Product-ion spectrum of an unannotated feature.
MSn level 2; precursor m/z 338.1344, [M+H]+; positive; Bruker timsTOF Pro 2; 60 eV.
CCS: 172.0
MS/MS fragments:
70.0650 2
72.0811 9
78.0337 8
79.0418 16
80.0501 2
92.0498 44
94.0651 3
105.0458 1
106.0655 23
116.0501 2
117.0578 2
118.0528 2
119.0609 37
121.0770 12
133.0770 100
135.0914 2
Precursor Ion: C16H21FN3O2S+
Formula: C16H20FN3O2S
Smiles: CN(C)CCN(Cc1ccccn1)S(=O)(=O)c1cccc(F)c1
